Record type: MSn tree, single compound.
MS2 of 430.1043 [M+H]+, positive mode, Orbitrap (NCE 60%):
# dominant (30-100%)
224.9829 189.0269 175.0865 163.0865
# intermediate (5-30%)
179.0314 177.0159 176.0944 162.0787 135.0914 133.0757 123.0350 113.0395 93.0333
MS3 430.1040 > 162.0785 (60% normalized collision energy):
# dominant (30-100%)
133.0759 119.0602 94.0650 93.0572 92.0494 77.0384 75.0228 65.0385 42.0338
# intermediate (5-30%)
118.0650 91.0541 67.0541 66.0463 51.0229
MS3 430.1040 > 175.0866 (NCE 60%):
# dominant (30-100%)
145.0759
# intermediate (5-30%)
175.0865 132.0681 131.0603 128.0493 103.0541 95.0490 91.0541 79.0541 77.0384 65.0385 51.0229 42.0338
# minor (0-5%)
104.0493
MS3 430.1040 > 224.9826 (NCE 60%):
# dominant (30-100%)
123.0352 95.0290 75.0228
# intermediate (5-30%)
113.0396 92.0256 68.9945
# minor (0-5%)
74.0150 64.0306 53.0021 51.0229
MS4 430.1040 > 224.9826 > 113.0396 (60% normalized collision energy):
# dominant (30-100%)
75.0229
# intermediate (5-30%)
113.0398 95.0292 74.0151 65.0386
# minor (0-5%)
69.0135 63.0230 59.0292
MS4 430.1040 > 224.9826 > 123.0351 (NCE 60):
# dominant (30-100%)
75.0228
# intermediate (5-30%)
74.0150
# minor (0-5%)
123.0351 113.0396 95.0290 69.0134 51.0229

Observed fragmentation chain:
C18H19F3N3O4S+ -(C9H9F3NO3S)-> C9H10N2O+
C18H19F3N3O4S+ -(C8H8F3NO3S)-> C10H11N2O+
C18H19F3N3O4S+ -(C11H15N3O)-> C7H4F3O3S+
Question: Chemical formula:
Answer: C18H18F3N3O4S
Question: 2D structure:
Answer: Cc1nn(CCNS(=O)(=O)c2ccc(OC(F)(F)F)cc2)c(C)c1-c1ccco1
